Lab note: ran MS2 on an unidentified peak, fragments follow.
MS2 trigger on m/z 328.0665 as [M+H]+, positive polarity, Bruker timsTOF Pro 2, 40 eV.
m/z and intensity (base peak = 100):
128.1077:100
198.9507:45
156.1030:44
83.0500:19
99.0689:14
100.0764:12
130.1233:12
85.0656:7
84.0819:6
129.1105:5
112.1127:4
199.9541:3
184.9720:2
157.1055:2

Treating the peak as [M+H]+ leaves a neutral of 328.0665 - 1.0073 = 327.0592 Da.
Allowing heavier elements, C13H18BrN3O2 fits at +3.0 ppm (RDBE 6).
Subformula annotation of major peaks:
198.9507 C6H4BrN2O+, loss of C7H15NO
156.1030 C8H14NO2+, loss of C5H5BrN2
128.1077 C7H14NO+, loss of C6H5BrN2O
99.0689 C5H9NO+, loss of C8H10BrN2O
83.0500 C5H7O+, loss of C8H12BrN3O
These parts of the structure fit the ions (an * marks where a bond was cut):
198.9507 *C(=O)Nc1ccncc1Br
156.1030 *C(=O)N(CC)CC1CCCO1
128.1077 *N(CC)CC1CCCO1
99.0689 *N(*)CC1CCCO1
Best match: C1CCC(CN(CC)C(=O)Nc2ccncc2Br)O1 [C13H18BrN3O2]
